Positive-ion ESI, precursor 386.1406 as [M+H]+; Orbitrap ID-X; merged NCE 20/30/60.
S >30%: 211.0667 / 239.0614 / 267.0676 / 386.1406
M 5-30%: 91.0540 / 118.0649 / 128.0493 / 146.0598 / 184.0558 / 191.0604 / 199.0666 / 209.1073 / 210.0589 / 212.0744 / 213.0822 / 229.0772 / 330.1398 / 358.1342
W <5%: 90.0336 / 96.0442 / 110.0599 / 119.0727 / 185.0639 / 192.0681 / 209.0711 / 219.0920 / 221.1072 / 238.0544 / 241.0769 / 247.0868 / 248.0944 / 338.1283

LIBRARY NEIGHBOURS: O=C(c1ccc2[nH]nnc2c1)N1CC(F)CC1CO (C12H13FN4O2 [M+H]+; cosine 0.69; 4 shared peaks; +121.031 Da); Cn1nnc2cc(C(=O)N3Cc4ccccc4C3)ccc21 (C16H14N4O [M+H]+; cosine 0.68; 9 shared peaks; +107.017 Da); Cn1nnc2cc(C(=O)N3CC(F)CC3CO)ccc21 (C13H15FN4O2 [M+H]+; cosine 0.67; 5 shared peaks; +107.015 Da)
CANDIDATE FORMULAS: C16H23F4NO3S (-0.4 ppm), C14H17F6N5O (-1.1 ppm), C22H16FN5O (-1.5 ppm), C13H27N3O6S2 (-2.1 ppm), C13H21F6NO5 (+2.4 ppm); 54 CHNOPSFCl formulas within 5 ppm
FORMULA: C22H16FN5O
FRAGMENTS: 267.0676 C14H8FN4O+; 146.0598 C9H8NO+; 128.0493 C9H6N+; 118.0649 C8H8N+; 91.0540 C7H7+; 90.0336 C6H4N+
GROUPS: amide, benzene ring, pyridine, aryl fluoride
SMILES: O=C(c1nnn(-c2ccccc2F)c1-c1ccccn1)N1CCc2ccccc21
